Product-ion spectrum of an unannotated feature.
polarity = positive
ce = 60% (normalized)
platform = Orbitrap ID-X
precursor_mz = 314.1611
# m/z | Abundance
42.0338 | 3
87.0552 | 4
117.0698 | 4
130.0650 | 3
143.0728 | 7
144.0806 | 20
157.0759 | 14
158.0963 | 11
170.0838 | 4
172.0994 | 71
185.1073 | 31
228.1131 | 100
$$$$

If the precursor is [M+H]+, then M = 314.1611 - 1.0073 = 313.1538 Da.
Within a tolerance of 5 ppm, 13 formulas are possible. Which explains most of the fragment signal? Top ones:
C16H19N5O2 -0.2 ppm, 100%
C11H20ClN9 +2.6 ppm, 81%
C11H19F4N5O +4.0 ppm, 79%
The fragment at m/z 185.1073 argues against C11H20ClN9, since only C16H19N5O2 gives a fit, namely C12H13N2+.
Given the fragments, C16H19N5O2 is the most plausible formula (-0.2 ppm; RDBE 10).
Sub-formulas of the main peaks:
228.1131 C13H14N3O+, loss of C3H6N2O
185.1073 C12H13N2+, loss of C4H7N3O2
172.0994 C11H12N2+, loss of C5H8N3O2
170.0838 C11H10N2+, loss of C5H10N3O2
157.0759 C10H9N2+, loss of C6H11N3O2
130.0650 C9H8N+, loss of C7H12N4O2
87.0552 C3H7N2O+, loss of C13H13N3O
Spectrum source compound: Cn1nccc1-c1ccc(CCNC(=O)N2CCNC2=O)cc1, C16H19N5O2.
